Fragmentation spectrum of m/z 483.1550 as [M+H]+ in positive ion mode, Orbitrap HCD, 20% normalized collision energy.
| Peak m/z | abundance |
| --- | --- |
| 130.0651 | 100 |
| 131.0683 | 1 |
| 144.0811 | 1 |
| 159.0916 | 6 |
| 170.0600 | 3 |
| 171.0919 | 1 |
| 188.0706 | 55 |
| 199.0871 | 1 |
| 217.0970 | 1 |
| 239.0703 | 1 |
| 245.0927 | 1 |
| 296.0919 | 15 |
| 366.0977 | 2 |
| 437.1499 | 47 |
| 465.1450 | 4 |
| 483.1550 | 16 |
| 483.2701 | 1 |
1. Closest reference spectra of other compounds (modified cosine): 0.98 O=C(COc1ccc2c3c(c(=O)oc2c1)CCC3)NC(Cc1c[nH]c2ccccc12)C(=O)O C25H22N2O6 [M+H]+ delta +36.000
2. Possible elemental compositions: C28H22N2O6 (-0.1 ppm), C18H29ClFN4O6P (-4.2 ppm), C24H24ClFN6S (+4.5 ppm), C24H21F3N6S (-4.8 ppm); 189 CHNOPSFCl formulas within 5 ppm
3. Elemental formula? C28H22N2O6
4. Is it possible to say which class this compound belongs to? Phenylpropanoids and polyketides > Neoflavonoids > Neoflavones
5. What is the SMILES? O=C(COc1ccc2c(-c3ccccc3)cc(=O)oc2c1)NC(Cc1c[nH]c2ccccc12)C(=O)O
